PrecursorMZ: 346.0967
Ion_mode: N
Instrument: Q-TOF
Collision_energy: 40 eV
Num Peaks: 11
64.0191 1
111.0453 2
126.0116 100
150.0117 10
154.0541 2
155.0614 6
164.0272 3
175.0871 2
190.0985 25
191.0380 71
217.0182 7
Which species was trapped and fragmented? [M-H]-
Based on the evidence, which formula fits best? C17H18ClN3O3
Identity: 2-{[1-(3-chlorophenyl)-5-methyl-1H-pyrazol-4-yl]formamido}-2-cyclopropylpropanoic acid
Structure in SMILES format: c1(-n2ncc(C(=O)NC(C)(C(=O)O)C3CC3)c2C)cccc(Cl)c1
